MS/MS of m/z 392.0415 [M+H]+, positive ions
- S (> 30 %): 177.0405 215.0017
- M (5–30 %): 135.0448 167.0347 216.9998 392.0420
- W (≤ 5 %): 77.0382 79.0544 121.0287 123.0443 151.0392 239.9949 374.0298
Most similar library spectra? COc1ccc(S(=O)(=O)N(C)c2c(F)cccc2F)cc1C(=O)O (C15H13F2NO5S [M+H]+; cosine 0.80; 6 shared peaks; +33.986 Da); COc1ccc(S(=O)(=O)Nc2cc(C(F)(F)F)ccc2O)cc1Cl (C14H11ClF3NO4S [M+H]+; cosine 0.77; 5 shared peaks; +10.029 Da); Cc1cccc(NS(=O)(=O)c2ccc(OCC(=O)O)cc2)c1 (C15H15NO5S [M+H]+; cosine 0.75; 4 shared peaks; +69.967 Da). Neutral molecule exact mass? 391.0337. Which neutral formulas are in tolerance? C15H19Cl2N3OS2 (-1.1 ppm), C15H12F3NO6S (+1.2 ppm), C11H12ClFN7O4P (-4.8 ppm), C18H9N5O4S (-8.4 ppm); 199 CHNOPSFCl formulas within 10 ppm. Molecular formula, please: C15H12F3NO6S. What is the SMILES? c1ccc(NS(=O)(=O)c2cc(C(=O)O)ccc2OC)c(OC(F)(F)F)c1. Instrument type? Bruker timsTOF Pro 2. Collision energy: 20 eV. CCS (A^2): 188.8.
